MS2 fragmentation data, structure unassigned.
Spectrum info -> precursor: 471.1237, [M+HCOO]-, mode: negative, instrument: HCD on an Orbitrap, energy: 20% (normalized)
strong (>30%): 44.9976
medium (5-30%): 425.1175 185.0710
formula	C22H20ClFN4O2
groups	amide; aniline nitrogen; benzene ring; piperazine; pyrimidine; aryl fluoride; aryl chloride
smiles	O=C(Cn1cnc(-c2ccccc2)cc1=O)N1CCN(c2ccc(F)c(Cl)c2)CC1
